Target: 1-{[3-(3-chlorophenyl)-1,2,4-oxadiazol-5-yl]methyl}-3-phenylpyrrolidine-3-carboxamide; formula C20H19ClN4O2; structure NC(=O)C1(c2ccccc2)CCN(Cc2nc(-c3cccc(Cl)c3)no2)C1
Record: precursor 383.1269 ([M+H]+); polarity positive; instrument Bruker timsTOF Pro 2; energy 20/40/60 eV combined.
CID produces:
  91.0543;5
  105.0700;3
  117.0704;6
  129.0704;7
  131.0836;2
  146.0971;57
  158.0970;13
  174.0920;5
  203.1188;100
  338.1059;2
  383.1273;9
CCS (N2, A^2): 194.7
